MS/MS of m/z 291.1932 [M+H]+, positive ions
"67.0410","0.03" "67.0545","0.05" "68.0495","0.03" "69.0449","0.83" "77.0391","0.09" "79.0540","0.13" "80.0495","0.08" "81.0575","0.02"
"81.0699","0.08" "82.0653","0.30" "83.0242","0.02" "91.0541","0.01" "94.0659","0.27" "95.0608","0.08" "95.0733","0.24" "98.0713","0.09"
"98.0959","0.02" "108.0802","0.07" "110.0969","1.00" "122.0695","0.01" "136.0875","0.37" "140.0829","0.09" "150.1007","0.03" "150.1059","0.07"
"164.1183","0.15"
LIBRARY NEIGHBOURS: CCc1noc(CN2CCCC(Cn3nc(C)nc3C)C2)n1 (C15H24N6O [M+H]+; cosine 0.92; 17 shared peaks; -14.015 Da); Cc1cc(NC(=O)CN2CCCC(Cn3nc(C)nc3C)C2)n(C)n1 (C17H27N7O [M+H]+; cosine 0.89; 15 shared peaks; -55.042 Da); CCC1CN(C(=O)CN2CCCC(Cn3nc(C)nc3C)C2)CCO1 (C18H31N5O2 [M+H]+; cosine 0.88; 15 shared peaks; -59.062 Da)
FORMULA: C14H22N6O
PRECURSOR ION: C14H23N6O+
SMILES: Cc1noc(CN2CCCC(Cn3nc(C)nc3C)C2)n1
INSTRUMENT: Bruker timsTOF Pro 2
COLLISION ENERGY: 60 eV
CCS: 161.6
